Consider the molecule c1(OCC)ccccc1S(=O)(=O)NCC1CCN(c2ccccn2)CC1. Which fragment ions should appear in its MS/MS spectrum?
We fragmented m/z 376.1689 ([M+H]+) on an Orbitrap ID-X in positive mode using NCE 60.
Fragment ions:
large, >30%	107.0600 [C6H7N2+] / 113.0052 [C5H5OS+] / 121.0757 [C7H9N2+] / 141.0002 [C6H5O2S+] / 175.1229 [C11H15N2+]
medium, 5-30%	69.0695 [C5H9+] / 79.0539 [C6H7+] / 81.0695 [C6H9+] / 95.0600 [C5H7N2+] / 96.0440 / 96.0804 [C6H10N+] / 106.0647 [C7H8N+] / 119.0600 [C7H7N2+] / 133.0757 [C8H9N2+] / 135.0914 [C8H11N2+] / 145.0758 [C9H9N2+] / 146.0836 [C9H10N2+] / 147.0914 [C9H11N2+] / 161.1072 [C10H13N2+] / 173.1074 [C11H13N2+]
